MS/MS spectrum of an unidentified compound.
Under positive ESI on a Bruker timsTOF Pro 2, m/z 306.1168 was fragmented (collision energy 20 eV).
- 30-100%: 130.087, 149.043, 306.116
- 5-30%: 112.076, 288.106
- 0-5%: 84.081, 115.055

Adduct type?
[M+H]+
What's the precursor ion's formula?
C16H20NO3S+
Parent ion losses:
H2O (water) to 288.106
Neutral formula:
C16H19NO3S
Can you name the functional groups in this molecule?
carboxylic acid; amide; thioether; benzene ring; piperidine
Identify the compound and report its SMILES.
O=C(O)C1CCCN(C(=O)C2SCCc3ccccc32)C1
